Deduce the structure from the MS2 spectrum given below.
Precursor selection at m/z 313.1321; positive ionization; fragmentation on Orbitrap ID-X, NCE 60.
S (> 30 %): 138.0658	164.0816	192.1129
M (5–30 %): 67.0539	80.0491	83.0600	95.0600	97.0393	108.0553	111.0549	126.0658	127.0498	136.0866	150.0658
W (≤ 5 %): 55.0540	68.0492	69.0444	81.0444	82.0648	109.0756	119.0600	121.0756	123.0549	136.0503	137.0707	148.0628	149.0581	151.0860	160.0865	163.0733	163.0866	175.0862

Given [M+H]+, one obtains M = 313.1321 - 1.0073 = 312.1248 Da.
formula_candidates=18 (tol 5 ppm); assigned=C13H20N4O3S; error=-2.5 ppm; rdbe=6
How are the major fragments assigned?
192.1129 C10H14N3O+, loss of C3H7NO2S
164.0816 C8H10N3O+, loss of C5H11NO2S
150.0658 C7H8N3O+, loss of C6H13NO2S
138.0658 C6H8N3O+, loss of C7H13NO2S
108.0553 C5H6N3+, loss of C8H15NO3S
Likely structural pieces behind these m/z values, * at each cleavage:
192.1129 *C1CCCN(c2nccnc2OC)C1
The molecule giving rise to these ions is COc1nccnc1N1CCCC(NS(=O)(=O)C2CC2)C1 (C13H20N4O3S).
